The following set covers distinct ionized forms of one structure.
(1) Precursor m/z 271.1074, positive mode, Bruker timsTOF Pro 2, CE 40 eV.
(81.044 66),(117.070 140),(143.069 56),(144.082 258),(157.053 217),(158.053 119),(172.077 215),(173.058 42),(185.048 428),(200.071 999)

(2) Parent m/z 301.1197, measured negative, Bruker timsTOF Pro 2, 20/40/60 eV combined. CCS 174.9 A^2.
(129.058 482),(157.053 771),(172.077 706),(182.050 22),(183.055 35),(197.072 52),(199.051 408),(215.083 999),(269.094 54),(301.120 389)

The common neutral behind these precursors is 302.1263 from 271.1074 as [M+H-CH3OH]+; 302.1270 from 301.1197 as [M-H]-.
Candidate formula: C16H18N2O4
Determine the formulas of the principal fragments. from the [M-H]- precursor, 215.083 C12H11N2O2-; 199.051 C11H7N2O2-; 172.077 C11H10NO-; 157.053 C10H7NO-; 129.058 C9H7N-
Give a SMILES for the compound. c1(-c2cccc(OC)c2)c[nH]cc1C(=O)NCCC(=O)OC
